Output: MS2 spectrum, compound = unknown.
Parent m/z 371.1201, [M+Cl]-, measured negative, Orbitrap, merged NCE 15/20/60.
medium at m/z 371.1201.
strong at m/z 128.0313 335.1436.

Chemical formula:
C15H18F2N6O
Q: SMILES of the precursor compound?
CN(C)c1ncc(NC(=O)Nc2cc(F)cc(F)c2)c(N(C)C)n1
